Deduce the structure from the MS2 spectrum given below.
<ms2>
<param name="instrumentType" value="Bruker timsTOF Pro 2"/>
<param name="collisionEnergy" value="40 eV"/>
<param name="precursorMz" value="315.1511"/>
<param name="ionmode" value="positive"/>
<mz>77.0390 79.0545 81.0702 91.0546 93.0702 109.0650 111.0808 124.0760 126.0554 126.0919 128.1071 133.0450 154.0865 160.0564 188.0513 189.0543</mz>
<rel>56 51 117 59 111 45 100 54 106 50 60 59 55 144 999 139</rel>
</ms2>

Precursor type [M+H]+; M(neutral) = 315.1511 - 1.0073 = 314.1438 Da.
formula_candidates=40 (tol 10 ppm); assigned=C18H19FN2O2; error=+2.4 ppm; rdbe=10
Annotated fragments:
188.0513 C11H7FNO+, loss of C7H13NO
160.0564 C10H7FN+, loss of C8H13NO2
126.0554 C6H8NO2+, loss of C12H12FN
93.0702 C7H9+, loss of C11H11FN2O2
81.0702 C6H9+, loss of C12H11FN2O2
Here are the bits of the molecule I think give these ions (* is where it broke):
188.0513 *C(=O)c1c[nH]cc1-c1ccc(F)cc1
160.0564 *c1c[nH]cc1-c1ccc(F)cc1
Correct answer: O=C(c1c[nH]cc1-c1ccc(F)cc1)N1CCC2(CCOC2)C1 with formula C18H19FN2O2
